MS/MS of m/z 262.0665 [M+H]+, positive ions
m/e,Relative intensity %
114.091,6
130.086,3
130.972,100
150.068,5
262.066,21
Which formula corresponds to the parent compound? C11H16ClNO2S
Formula, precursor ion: C11H17ClNO2S+
Canonical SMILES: CCN(CCCC(=O)O)Cc1ccc(Cl)s1
Which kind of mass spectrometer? Orbitrap ID-X
Collision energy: NCE 15%
